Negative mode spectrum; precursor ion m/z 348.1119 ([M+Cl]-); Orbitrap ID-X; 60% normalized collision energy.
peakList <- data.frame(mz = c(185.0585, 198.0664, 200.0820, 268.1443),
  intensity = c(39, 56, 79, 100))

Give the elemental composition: C17H19N3O3. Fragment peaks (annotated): 268.1443 C16H18N3O-; 200.0820 C11H10N3O-; 198.0664 C11H8N3O-. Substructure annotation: carboxylic acid, methoxy, benzene ring, piperidine, pyrimidine. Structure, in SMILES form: COc1ccc(-c2cc(N3CCCC(C(=O)O)C3)ncn2)cc1.
